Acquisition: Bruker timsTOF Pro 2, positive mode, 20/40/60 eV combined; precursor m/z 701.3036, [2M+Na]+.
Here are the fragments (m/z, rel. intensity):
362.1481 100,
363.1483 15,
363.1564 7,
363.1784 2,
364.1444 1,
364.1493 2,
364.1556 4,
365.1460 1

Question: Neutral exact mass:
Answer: 339.1583
Question: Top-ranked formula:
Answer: C19H21N3O3
Question: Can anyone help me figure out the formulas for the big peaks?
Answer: 362.1481 C19H21N3NaO3+
